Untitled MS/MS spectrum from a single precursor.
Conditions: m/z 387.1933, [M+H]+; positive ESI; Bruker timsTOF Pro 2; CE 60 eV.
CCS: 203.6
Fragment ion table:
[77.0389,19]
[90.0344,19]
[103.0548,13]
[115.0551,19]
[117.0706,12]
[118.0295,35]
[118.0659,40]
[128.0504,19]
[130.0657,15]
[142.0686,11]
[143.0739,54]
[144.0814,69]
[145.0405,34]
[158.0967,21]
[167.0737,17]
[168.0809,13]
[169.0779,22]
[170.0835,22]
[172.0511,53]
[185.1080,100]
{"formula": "C22H22N6O", "smiles": "Cc1nn(-c2ccccc2)c(C)c1CN(C)C(=O)c1ccc(-n2cncn2)cc1"}
